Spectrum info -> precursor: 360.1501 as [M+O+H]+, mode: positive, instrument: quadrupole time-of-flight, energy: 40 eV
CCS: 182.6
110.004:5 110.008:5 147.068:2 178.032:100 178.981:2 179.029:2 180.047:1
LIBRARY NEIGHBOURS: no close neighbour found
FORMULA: C17H21N5OS
FRAGMENTS: 178.032 C9H8NOS+
SMILES: Cc1oc(-c2ccsc2)nc1CN1CCn2c(nnc2C(C)C)C1
